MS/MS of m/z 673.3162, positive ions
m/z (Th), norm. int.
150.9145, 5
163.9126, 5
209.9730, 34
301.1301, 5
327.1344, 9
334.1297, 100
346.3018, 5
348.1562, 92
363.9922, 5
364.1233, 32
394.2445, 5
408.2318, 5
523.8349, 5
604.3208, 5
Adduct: [2M+Na]+
Formula: C15H23N3O5
Instrument: Bruker timsTOF Pro 2
Collision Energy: 40 eV
Ccs: 239.2
